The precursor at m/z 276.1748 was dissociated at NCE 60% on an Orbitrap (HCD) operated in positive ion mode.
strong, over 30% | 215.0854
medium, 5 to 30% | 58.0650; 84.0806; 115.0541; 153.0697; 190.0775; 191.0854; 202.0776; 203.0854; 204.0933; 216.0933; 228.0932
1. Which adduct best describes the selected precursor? [M+H]+
2. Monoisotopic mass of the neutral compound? 275.1674
3. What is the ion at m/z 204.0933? C16H12+
4. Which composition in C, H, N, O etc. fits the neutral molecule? C20H21N
5. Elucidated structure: CN(C)CCC=C1c2ccccc2C=Cc2ccccc21
6. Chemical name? cyclobenzaprine
